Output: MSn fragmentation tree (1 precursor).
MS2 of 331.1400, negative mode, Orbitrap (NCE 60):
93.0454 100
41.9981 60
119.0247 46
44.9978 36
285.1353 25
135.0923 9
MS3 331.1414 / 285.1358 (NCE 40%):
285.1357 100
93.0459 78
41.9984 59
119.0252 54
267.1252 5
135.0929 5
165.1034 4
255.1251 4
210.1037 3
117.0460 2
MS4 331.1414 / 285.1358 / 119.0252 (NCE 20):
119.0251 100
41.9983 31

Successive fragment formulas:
C16H19N4O4-, minus CH2O2 gives C15H17N4O2-, minus C9H14N2O gives C6H3N2O-
Adduct	[M+HCOO]-
Formula	C15H18N4O2
Smiles	Cn1cc(C(=O)Nc2ccncc2)c(C2CCOCC2)n1
